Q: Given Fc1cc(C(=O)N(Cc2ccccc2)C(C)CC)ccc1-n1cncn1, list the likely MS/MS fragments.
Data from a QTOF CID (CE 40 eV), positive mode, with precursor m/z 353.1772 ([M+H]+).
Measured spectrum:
strong (>30%): 297.115 [C16H14FN4O+] 91.055 233.084 [C11H10FN4O+]
medium (5-30%): 353.178 [C20H22FN4O+] 163.055 247.099 [C12H12FN4O+] 190.041 [C9H5FN3O+] 295.099 [C16H12FN4O+]
weak (<5%): 189.057 [C9H6FN4+] 145.041 219.068 [C10H8FN4O+] 163.031 192.057 [C9H7FN3O+]
Ion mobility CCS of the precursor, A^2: 193.8
